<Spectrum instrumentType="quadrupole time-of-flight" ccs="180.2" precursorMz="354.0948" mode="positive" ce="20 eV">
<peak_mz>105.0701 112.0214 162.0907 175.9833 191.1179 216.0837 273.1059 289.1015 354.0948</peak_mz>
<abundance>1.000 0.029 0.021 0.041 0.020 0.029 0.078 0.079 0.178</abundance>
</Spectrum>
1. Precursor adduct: [M+H]+
2. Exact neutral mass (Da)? 353.0868
3. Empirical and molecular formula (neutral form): C15H19N3O3S2
4. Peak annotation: 273.1059 C15H17N2OS+, 175.9833 C5H6NO2S2+, 105.0701 C8H9+
5. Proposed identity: 1-methyl-1-[(4-methylphenyl)methyl]-3-[(5-sulfamoylthiophen-2-yl)methyl]urea
6. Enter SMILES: Cc1ccc(CN(C)C(=O)NCc2ccc(S(N)(=O)=O)s2)cc1
